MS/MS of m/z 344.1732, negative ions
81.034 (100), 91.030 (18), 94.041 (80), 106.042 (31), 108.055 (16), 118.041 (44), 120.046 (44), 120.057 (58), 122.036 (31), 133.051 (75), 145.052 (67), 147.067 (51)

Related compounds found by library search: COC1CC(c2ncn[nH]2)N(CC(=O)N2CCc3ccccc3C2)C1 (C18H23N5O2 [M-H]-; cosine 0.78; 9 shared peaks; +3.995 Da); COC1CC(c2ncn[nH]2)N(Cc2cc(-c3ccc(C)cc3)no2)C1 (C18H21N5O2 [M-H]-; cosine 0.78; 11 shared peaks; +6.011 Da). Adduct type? [M-H]-. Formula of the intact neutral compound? C17H23N5O3. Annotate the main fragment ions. 147.067 C7H7N4-; 145.052 C7H5N4-; 133.051 C6H5N4-; 120.057 C6H6N3-; 120.046 C7H6NO-; 118.041 C6H4N3-; 94.041 C4H4N3-; 81.034 C5H5O-. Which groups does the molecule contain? amide; methoxy; tertiary amine; benzene ring; pyrrolidine. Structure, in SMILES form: COc1ccccc1CNC(=O)CN1CC(OC)CC1c1ncn[nH]1. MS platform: Bruker timsTOF Pro 2. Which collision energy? 60 eV. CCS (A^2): 181.1.
